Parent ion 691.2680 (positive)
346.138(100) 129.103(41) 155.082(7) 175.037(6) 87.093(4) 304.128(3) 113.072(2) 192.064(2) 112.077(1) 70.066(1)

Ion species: [2M+H]+
Molecular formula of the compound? C15H18F3N3O3
Fragment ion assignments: 346.138 C15H19F3N3O3+, 129.103 C6H13N2O+, 87.093 C4H11N2+
Which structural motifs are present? amide, urea, benzene ring, pyrrolidine, trifluoromethyl
Write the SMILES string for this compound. CC(=O)N1CCC(NC(=O)NCc2cccc(OC(F)(F)F)c2)C1
Which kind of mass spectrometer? Bruker timsTOF Pro 2
Collision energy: 20/40/60 eV combined
CCS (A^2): 237.8
